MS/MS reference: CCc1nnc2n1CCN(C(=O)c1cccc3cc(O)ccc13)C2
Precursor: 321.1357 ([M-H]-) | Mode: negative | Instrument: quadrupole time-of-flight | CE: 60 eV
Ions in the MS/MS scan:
<pre>
141.034 / 11,
142.042 / 100,
143.050 / 69,
156.057 / 9,
212.070 / 14,
263.081 / 10
</pre>
Ion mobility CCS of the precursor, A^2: 199.0
